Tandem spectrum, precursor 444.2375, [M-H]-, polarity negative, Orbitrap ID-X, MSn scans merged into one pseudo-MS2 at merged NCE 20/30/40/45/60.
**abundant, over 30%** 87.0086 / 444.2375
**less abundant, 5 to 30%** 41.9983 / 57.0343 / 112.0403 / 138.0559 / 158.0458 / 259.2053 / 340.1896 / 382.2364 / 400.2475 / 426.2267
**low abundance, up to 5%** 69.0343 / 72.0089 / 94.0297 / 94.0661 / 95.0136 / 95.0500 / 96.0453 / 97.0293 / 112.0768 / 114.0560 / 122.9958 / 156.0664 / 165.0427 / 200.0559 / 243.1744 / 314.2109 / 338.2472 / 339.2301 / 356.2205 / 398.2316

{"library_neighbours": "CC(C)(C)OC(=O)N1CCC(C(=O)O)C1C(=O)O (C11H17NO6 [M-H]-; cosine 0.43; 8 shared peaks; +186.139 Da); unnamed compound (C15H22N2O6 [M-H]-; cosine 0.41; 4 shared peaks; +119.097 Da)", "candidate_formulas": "C16H34F3N7O2S (+0.2 ppm), C25H35NO6 (-3.7 ppm), C17H35F3N5O3P (+4.1 ppm); 44 CHNOPSFCl formulas within 5 ppm", "formula": "C25H35NO6", "fragments": "400.2475 C24H34NO4-; 340.1896 C21H26NO3-; 259.2053 C18H27O-; 138.0559 C7H8NO2-; 112.0403 C5H6NO2-; 87.0086 C3H3O3-; 57.0343 C3H5O-; 41.9983 CNO-", "diagnostic_ions": "41.9983 = cyanate", "rdbe": "9", "class": "Prenol lipids / Sesquiterpenoids", "groups": "carboxylic acid, lactam, ketone, alcohol", "smiles": "CC=C(C)C1C=CC2CC(C)CC(C)C2C1C(O)=C1C(=O)NC(CC(C)(O)C(=O)O)C1=O"}
